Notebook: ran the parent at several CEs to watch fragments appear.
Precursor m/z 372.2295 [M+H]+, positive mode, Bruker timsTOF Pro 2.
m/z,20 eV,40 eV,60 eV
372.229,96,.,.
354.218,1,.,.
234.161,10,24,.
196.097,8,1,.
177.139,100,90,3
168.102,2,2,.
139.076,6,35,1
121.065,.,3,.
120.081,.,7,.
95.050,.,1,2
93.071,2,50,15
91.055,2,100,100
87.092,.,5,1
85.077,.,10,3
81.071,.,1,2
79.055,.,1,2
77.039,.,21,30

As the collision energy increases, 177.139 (C11H17N2+) gives way to 91.055 (C7H7+) as the dominant ion.
1. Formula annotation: C21H29N3O3
2. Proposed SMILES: O=C(NCC(=O)N1CCN(Cc2ccccc2)CC1)C1CC12CCOCC2
